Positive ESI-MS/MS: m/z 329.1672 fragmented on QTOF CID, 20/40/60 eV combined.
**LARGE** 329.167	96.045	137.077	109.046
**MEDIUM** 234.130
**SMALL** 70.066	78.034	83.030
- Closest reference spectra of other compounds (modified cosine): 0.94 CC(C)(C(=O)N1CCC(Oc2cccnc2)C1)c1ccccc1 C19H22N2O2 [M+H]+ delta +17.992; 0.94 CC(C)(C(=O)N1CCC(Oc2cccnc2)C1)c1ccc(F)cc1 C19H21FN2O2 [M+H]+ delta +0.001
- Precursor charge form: [M+H]+
- Which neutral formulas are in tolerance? C21H25ClO (+1.6 ppm), C19H24N2OS (-3.1 ppm), C19H21FN2O2 (+3.7 ppm), C14H22ClFN6 (+6.3 ppm); 42 CHNOPSFCl formulas within 10 ppm
- Which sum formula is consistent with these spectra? C19H21FN2O2
- Which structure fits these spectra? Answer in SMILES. CC(C)(C(=O)N1CCC(Oc2cccnc2)C1)c1cccc(F)c1
- State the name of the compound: 2-(3-fluorophenyl)-2-methyl-1-[3-(pyridin-3-yloxy)pyrrolidin-1-yl]propan-1-one
